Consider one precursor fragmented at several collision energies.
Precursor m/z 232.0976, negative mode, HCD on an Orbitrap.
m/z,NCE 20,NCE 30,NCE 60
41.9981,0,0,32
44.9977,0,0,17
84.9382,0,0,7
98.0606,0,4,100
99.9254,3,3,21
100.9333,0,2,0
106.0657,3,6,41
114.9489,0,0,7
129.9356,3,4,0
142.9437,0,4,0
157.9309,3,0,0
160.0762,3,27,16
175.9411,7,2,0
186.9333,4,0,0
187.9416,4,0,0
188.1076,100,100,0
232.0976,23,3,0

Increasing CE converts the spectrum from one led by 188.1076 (C12H14NO-) to one led by 98.0606 (C5H8NO-).
1. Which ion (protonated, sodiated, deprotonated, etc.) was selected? [M-H]-
2. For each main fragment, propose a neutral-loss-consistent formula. 188.1076 C12H14NO-; 160.0762 C10H10NO-; 106.0657 C7H8N-; 98.0606 C5H8NO-; 44.9977 CHO2-; 41.9981 CNO-
3. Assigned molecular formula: C13H15NO3
4. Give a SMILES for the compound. Cc1ccc(NC(=O)C2CCC2)cc1C(=O)O
